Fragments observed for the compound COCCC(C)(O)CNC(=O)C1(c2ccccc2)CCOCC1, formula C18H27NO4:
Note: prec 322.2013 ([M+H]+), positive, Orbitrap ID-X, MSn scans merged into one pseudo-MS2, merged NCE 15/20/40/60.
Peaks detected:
**ABUNDANT** 304.191	161.096	131.085	91.054
**LESS ABUNDANT** 322.201	272.165	143.085	128.062	117.070	105.070	103.054	84.081	65.038
**LOW ABUNDANCE** 116.107	115.054	83.049
